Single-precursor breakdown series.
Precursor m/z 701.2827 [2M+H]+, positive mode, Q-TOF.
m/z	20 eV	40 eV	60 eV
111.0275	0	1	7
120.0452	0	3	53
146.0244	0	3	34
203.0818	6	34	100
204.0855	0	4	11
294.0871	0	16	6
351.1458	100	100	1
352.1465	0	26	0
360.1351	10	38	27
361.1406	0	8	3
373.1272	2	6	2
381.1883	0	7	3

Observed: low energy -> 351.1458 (C19H19N4O3+) base peak; high energy -> 203.0818 (C11H11N2O2+) base peak.
Question: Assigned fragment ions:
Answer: 351.1458 C19H19N4O3+, 294.0871 C16H12N3O3+, 203.0818 C11H11N2O2+, 146.0244 C8H4NO2+, 120.0452 C7H6NO+
Question: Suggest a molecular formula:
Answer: C19H18N4O3
Question: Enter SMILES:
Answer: O=C1CN(C(=O)c2ccc(NC(=O)NC3CC3)cc2)c2ccccc2N1
Question: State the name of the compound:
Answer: 3-cyclopropyl-1-[4-(3-oxo-1,2,3,4-tetrahydroquinoxaline-1-carbonyl)phenyl]urea
